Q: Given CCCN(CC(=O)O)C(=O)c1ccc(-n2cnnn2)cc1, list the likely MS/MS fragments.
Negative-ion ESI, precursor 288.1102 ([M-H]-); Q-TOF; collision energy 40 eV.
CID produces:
+++, over 30% at m/z 145.0517, 117.0453, 170.0354, 214.0987, 172.0510, 184.0525.
++, 5 to 30% at m/z 116.0383, 130.0540.
Ion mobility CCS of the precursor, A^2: 171.8
